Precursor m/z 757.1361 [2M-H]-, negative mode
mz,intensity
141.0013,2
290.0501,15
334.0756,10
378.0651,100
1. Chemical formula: C17H17NO7S
2. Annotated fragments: 378.0651 C17H16NO7S-; 334.0756 C16H16NO5S-; 290.0501 C14H12NO4S-
3. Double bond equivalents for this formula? 10
4. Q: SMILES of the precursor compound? O=C(O)C1CN(C(=O)c2occc2CS(=O)(=O)c2ccccc2)CCO1
5. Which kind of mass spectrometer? Bruker timsTOF Pro 2
6. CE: 40 eV
7. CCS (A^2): 251.5
